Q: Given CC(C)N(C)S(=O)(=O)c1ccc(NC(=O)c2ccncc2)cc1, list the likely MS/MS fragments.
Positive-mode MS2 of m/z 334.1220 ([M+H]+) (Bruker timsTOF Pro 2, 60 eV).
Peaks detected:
65.0386  13.5%, 78.0337  31.8% C5H4N+, 79.0417  100.0% C5H5N+, 93.0331  4.8%
93.0580  17.0% C6H7N+, 96.0448  6.0%, 105.0456  6.2% C6H5N2+, 106.0289  35.0% C6H4NO+
115.0544  6.4%, 140.0497  2.7%, 141.0576  3.3%, 142.0651  8.3%
168.0680  18.6%, 169.0765  53.6% C11H9N2+, 197.0708  26.0% C12H9N2O+, 198.0791  58.0% C12H10N2O+
Ion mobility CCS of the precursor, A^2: 188.6
